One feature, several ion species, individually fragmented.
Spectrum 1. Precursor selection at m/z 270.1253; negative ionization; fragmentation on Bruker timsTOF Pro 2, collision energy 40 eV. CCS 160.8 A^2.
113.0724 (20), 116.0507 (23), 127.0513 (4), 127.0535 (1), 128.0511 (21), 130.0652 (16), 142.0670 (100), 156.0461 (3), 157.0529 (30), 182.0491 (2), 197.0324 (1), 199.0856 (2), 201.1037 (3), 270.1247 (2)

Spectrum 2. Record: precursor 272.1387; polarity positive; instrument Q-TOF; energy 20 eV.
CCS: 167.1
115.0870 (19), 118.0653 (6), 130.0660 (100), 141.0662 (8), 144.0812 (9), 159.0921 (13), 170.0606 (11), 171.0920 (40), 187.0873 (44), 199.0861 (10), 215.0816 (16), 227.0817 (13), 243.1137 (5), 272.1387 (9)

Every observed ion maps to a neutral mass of 271.1326 from 270.1253 as [M-H]-, 271.1314 from 272.1387 as [M+H]+.
1. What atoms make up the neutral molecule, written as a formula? C15H17N3O2
2. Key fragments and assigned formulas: from the [M+H]+ precursor, 215.0816 C12H11N2O2+; 187.0873 C11H11N2O+; 171.0920 C11H11N2+; 130.0660 C9H8N+; 115.0870 C5H11N2O+
3. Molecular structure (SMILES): CCN1CN(C(=O)Cc2c[nH]c3ccccc23)CC1=O
4. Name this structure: 3-ethyl-1-[2-(1H-indol-3-yl)acetyl]imidazolidin-4-one
